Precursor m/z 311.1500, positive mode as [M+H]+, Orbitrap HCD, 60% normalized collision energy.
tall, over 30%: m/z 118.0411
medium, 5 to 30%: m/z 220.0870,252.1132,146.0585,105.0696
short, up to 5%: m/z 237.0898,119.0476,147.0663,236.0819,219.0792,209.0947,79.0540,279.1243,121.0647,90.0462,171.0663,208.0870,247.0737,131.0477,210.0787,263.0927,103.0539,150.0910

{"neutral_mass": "310.1430", "precursor_ion": "C17H19N4O2+", "fragments": "146.0585 C7H6N4+, 105.0696 C8H9+", "formula": "C17H18N4O2", "rdbe": "11", "groups": "methoxy, aniline nitrogen, benzene ring, pyridine, pyrimidine", "smiles": "COc1ccccc1C(CNc1ncnc2cnccc12)OC"}
